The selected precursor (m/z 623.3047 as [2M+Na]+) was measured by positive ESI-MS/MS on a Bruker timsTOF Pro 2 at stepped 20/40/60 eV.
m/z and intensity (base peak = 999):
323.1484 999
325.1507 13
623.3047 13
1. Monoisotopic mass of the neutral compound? 300.1586
2. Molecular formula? C16H20N4O2
3. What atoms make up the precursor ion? C32H40N8NaO4+
4. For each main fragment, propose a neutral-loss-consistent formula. 323.1484 C16H20N4NaO2+
5. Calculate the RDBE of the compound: 9
